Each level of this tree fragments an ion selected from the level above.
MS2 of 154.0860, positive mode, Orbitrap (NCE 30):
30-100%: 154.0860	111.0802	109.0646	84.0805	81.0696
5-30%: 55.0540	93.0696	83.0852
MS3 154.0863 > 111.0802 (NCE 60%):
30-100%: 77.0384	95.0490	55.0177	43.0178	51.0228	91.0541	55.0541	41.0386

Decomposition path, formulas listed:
C8H12NO2+ -(CHNO)-> C7H11O+
- Precursor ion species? [M+H-H2O]+
- Formula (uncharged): C8H13NO3
- Top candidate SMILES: CC1(CCC(=O)O)CCC(=O)N1
